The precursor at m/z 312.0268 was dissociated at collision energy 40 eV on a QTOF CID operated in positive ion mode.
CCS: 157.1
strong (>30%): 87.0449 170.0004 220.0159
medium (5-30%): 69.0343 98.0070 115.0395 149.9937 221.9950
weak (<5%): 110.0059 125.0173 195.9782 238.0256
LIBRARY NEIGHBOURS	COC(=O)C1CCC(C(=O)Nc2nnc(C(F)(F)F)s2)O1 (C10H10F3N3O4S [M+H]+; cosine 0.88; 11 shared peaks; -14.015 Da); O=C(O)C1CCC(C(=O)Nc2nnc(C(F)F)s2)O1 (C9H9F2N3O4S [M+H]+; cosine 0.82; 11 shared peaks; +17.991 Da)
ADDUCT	[M+H]+
FORMULA	C9H8F3N3O4S
FRAGMENTS	115.0395 C5H7O3+, 87.0449 C4H7O2+, 69.0343 C4H5O+
SMILES	O=C(O)C1CCC(C(=O)Nc2nnc(C(F)(F)F)s2)O1
